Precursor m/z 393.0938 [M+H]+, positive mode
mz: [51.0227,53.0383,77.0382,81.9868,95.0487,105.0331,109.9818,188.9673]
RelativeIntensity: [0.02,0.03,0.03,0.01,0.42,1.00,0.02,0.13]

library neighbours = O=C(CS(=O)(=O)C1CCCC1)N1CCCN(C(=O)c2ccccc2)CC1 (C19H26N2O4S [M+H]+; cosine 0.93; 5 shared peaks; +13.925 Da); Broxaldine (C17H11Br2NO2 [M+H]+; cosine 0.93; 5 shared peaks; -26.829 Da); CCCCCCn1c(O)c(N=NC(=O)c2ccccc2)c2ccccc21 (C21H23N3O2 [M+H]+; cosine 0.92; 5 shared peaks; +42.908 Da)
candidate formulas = C12H19F3N2O7S (0.0 ppm), C18H20N2O4S2 (+0.2 ppm), C12H17ClF4N4O4 (-2.4 ppm), C21H19F3S2 (-3.8 ppm), C23H17FO3S (-4.4 ppm); 97 CHNOPSFCl formulas within 5 ppm
formula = C18H20N2O4S2
fragments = 188.9673 C6H5O3S2+; 105.0331 C7H5O+; 95.0487 C6H7O+; 77.0382 C6H5+
diagnostic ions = 105.0331 = benzoyl; 77.0382 = phenyl
smiles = CS(=O)(=O)c1csc(C(=O)N2CCC(NC(=O)c3ccccc3)CC2)c1
instrument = Orbitrap ID-X
collision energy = 60% (normalized)
